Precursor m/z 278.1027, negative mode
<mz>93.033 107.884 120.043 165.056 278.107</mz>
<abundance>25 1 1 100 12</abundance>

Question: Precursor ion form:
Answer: [M-H]-
Question: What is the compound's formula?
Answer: C14H17NO5
Question: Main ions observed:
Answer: 93.033 C6H5O-
Question: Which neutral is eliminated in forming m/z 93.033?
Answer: C8H11NO4
Question: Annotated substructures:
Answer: carboxylic acid, amide, benzene ring, morpholine
Question: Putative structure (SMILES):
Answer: CC(Oc1ccccc1)C(=O)N1CCOCC1C(=O)O
Question: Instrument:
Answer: Bruker timsTOF Pro 2
Question: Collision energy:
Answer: 20 eV
Question: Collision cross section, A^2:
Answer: 174.8
